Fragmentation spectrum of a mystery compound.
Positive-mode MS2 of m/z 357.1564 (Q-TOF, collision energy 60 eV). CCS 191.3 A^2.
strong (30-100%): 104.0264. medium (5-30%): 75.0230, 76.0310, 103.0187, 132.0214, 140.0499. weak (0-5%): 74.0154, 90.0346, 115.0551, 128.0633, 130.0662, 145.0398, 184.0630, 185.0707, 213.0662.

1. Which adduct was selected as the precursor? [M+H]+
2. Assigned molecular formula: C18H20N4O4
3. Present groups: amide; benzene ring; morpholine
4. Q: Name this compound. 4-[4-(3-cyclopropyl-1,2,4-oxadiazol-5-yl)benzoyl]-N-methylmorpholine-2-carboxamide
5. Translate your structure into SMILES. CNC(=O)C1CN(C(=O)c2ccc(-c3nc(C4CC4)no3)cc2)CCO1
